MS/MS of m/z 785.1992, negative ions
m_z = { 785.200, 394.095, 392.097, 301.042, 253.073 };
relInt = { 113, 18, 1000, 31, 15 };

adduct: [2M-H]-
formula: C22H19NO4S
instrument: Bruker timsTOF Pro 2
collision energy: 20 eV
ccs: 279.6
